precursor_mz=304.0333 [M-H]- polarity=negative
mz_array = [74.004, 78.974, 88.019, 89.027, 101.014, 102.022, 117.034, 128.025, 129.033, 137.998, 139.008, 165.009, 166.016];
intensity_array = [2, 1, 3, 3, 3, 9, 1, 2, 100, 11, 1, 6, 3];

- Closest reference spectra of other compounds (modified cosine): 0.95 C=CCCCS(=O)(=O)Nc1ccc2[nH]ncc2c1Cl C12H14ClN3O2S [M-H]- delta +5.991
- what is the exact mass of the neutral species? 305.0401
- Formula: C11H13ClFN3O2S
- Peak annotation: 166.016 C7H5ClN3-
- What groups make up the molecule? aniline nitrogen, sulfonamide, benzene ring, pyrazole, aryl chloride
- SMILES: O=S(=O)(CCCCF)Nc1ccc2[nH]ncc2c1Cl
- Instrument: Bruker timsTOF Pro 2
- Energy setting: 60 eV
- Collision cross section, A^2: 164.2
